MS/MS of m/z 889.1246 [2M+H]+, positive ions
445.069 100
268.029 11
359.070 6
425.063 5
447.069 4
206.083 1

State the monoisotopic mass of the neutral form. 444.0603
Which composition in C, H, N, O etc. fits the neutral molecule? C18H15F3N2O6S
List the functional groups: carboxylic acid, lactam, aniline nitrogen, sulfonamide, benzene ring, trifluoromethyl
Structure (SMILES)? O=C(O)C1CC(=O)N(c2ccc(S(=O)(=O)Nc3cccc(OC(F)(F)F)c3)cc2)C1
Assigned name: 5-oxo-1-(4-{[3-(trifluoromethoxy)phenyl]sulfamoyl}phenyl)pyrrolidine-3-carboxylic acid
MS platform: Bruker timsTOF Pro 2
Energy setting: 40 eV
CCS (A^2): 270.6
